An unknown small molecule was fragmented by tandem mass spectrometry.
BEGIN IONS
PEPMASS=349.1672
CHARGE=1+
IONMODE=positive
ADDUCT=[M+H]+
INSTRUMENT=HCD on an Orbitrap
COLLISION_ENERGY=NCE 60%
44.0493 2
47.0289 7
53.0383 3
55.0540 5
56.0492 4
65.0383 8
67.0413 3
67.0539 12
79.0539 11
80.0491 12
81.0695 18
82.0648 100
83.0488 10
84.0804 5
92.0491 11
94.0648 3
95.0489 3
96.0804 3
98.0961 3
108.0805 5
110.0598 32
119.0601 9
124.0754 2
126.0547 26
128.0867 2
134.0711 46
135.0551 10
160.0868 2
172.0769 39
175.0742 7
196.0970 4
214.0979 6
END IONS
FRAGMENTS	172.0769 C8H11FNO2+, 134.0711 C7H8N3+, 126.0547 C6H8NO2+, 110.0598 C6H8NO+, 82.0648 C5H8N+
FORMULA	C17H21FN4O3
RDBE	9
SMILES	n1c(-c2cccc(C)n2)noc1CC1CCN(C(=O)OCCF)CC1
